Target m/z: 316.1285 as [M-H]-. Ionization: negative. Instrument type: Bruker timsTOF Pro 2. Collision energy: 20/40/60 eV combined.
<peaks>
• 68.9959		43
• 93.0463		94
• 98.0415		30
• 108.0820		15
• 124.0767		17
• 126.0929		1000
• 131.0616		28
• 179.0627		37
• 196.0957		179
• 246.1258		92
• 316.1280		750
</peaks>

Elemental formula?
C14H18F3N3O2
Annotated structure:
CC1(C)CN(C(=O)Nc2cccnc2)CC(C)(C(F)(F)F)O1
